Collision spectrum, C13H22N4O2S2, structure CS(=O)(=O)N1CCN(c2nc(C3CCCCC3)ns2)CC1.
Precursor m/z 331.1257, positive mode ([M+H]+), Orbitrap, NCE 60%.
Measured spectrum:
55.0543 -> I=23 <C4H7+>
59.9903 -> I=35 <CH2NS+>
81.0700 -> I=23 <C6H9+>
83.0605 -> I=100 <C4H7N2+>
83.0856 -> I=51 <C6H11+>
88.0217 -> I=51 <C3H6NS+>
115.0328 -> I=35 <C4H7N2S+>
142.0690 -> I=42
184.0911 -> I=79 <C8H14N3S+>
195.0265 -> I=63
196.0911 -> I=28 <C9H14N3S+>
210.1071 -> I=21 <C10H16N3S+>
